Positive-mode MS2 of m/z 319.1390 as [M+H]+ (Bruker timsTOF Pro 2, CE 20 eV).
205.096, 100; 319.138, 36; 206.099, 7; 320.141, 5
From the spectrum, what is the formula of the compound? C13H17F3N4O2. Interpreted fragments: 205.096 C9H12F3N2+. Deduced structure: COCc1noc(C(C)c2c(C)nn(CC(F)(F)F)c2C)n1. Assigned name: 5-{1-[3,5-dimethyl-1-(2,2,2-trifluoroethyl)-1H-pyrazol-4-yl]ethyl}-3-(methoxymethyl)-1,2,4-oxadiazole.
